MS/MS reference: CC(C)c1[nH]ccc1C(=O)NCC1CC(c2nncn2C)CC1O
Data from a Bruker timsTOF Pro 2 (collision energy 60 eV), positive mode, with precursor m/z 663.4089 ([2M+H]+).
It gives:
(136.0766,100%) [C8H10NO+];(162.1032,5%) [C9H12N3+];(179.1300,14%) [C9H15N4+];(180.1137,8%) [C9H14N3O+];(197.1407,59%) [C9H17N4O+];(223.1196,7%) [C10H15N4O2+];(314.1980,2%) [C17H24N5O+];(332.2092,5%) [C17H26N5O2+]
CCS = 255.0
